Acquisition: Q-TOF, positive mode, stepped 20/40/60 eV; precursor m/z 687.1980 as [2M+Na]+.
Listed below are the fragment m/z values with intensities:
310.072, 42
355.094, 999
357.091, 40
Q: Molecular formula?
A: C16H17ClN4O2
